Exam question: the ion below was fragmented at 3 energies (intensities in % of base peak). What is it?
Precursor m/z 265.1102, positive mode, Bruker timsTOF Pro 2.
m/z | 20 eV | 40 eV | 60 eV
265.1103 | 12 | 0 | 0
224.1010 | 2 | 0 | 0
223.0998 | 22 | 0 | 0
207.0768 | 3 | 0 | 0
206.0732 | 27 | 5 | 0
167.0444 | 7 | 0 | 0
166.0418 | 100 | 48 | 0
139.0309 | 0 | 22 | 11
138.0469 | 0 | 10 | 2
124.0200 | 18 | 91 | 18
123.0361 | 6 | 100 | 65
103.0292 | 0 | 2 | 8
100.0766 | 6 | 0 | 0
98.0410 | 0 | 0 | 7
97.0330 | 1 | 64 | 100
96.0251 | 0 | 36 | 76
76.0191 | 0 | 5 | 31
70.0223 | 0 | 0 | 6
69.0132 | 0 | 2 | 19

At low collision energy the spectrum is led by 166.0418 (C7H5FN3O+); at high energy, 97.0330 (C5H4FN+) takes over.
Q: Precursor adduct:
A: [M+H]+
Q: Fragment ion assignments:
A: 223.0998 C10H12FN4O+, 206.0732 C10H9FN3O+, 166.0418 C7H5FN3O+, 97.0330 C5H4FN+, 96.0251 C5H3FN+
Q: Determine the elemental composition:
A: C12H13FN4O2
Q: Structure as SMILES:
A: CC(=O)NC(C)(C)c1noc(-c2ccncc2F)n1
Q: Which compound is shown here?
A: N-{2-[5-(3-fluoropyridin-4-yl)-1,2,4-oxadiazol-3-yl]propan-2-yl}acetamide
